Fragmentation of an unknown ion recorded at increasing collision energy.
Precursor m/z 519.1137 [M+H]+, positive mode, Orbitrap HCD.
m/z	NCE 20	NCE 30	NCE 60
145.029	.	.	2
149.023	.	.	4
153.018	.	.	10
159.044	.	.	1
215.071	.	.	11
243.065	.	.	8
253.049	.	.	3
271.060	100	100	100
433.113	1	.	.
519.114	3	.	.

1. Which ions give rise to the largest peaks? 271.060 C15H11O5+
2. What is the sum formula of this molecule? C24H22O13
3. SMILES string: O=C(O)CC(=O)OCC1OC(Oc2cc(O)c3c(=O)c(-c4ccc(O)cc4)coc3c2)C(O)C(O)C1O
4. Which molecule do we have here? Malonylgenistin
5. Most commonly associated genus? Glycine
